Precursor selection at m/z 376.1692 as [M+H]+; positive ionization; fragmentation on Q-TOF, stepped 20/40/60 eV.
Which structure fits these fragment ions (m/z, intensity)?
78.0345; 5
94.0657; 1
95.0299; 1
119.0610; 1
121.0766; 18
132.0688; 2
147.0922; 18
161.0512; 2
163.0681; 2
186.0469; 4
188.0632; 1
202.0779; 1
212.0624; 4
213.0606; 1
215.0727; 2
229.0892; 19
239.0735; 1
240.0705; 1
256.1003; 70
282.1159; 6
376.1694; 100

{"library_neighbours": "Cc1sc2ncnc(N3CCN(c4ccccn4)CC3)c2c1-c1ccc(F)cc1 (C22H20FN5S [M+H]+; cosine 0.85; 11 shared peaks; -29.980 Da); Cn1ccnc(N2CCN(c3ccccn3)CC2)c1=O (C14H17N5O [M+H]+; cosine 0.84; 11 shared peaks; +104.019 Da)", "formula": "C20H18FN7", "fragments": "282.1159 C15H13FN5+, 256.1003 C13H11FN5+, 147.0922 C9H11N2+, 121.0766 C7H9N2+, 78.0345 C5H4N+", "rdbe": "15", "groups": "benzene ring; pyridine; piperazine; pyrazole; pyrimidine; aryl fluoride", "smiles": "Fc1ccc(-n2ncc3c(N4CCN(c5ccccn5)CC4)ncnc32)cc1", "name": "1-[1-(4-fluorophenyl)-1H-pyrazolo[3,4-d]pyrimidin-4-yl]-4-(pyridin-2-yl)piperazine"}
